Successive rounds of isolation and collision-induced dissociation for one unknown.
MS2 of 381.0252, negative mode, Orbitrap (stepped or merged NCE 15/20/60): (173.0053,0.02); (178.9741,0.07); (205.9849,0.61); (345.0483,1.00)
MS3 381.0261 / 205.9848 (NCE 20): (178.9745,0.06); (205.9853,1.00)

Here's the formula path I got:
C15H14ClN4O2S2-, minus C7H10ClNO2 gives C8H4N3S2-
{"adduct": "[M+Cl]-", "formula": "C15H14N4O2S2", "smiles": "C(=O)(Nc1nc2ccc3scnc3c2s1)NC1CCOC1C=C"}
